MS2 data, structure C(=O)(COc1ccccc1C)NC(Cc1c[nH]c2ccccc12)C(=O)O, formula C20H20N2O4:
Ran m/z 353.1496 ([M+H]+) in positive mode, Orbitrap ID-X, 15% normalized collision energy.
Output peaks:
BIG PEAKS [30-100%]: 307.144 [C19H19N2O2+] | MID-SIZE PEAKS [5-30%]: 130.065 [C9H8N+] / 188.071 [C11H10NO2+] / 335.139 [C20H19N2O3+] / 353.149 [C20H21N2O4+] | SMALL PEAKS [0-5%]: 159.092 [C10H11N2+] / 236.092 [C12H14NO4+]
